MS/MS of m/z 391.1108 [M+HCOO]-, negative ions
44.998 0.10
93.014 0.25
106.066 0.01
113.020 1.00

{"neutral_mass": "346.1129", "candidate_formulas": "C18H16F2N2O3 (-0.9 ppm), C11H16F2N8OS (-2.9 ppm), C13H25ClFO5P (+4.0 ppm); 48 CHNOPSFCl formulas within 5 ppm", "formula": "C18H16F2N2O3", "groups": "amide; carbamate; benzene ring; aryl fluoride", "smiles": "Cc1ccc(N2CC(CNC(=O)c3c(F)cccc3F)OC2=O)cc1", "instrument": "Orbitrap ID-X", "collision_energy": "60% (normalized)"}
